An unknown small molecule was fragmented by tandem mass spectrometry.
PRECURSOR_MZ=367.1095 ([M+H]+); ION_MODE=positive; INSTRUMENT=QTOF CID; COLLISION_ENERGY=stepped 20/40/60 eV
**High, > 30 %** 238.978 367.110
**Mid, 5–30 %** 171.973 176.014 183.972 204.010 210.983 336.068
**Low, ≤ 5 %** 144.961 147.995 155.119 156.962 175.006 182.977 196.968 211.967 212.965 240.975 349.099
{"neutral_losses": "CH5N (methylamine) to 336.068", "formula": "C17H20Cl2N4O", "smiles": "CNCC1CCCN(C(=O)c2cnn(-c3ccc(Cl)cc3Cl)c2)C1", "name": "({1-[1-(2,4-dichlorophenyl)-1H-pyrazole-4-carbonyl]piperidin-3-yl}methyl)(methyl)amine"}
